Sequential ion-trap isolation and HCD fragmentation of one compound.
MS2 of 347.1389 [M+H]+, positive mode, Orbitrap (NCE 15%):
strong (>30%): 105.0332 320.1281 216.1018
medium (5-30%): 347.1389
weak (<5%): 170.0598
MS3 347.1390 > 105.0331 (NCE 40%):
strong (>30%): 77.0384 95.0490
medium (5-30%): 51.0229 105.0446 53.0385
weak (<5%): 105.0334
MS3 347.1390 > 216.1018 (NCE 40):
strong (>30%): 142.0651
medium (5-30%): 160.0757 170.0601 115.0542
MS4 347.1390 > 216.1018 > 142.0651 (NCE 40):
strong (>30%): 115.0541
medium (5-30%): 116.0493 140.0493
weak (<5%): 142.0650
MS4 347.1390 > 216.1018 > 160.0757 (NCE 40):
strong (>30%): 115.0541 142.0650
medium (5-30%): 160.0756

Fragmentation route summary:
C21H19N2O3+ -(C14H14N2O2)-> C7H5O+
C21H19N2O3+ -(C8H5NO)-> C13H14NO2+ -(C3H6O2)-> C10H8N+
C21H19N2O3+ -(C8H5NO)-> C13H14NO2+ -(C3H4O)-> C10H10NO+
formula: C21H18N2O3
smiles: CCOC(=O)CC1(C#N)c2ccccc2C=CN1C(=O)c1ccccc1
